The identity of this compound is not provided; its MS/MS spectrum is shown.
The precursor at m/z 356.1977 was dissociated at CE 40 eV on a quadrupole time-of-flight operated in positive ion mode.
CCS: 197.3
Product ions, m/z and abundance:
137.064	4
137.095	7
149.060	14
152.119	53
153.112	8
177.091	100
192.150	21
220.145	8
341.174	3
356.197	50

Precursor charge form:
[M+H]+
Elemental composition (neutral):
C20H25N3O3
Which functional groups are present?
amide, benzene ring, pyrimidine
Elucidated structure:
CC(C)(C)c1ncc(NC(=O)C(C)(C)c2ccc3c(c2)OCCO3)cn1
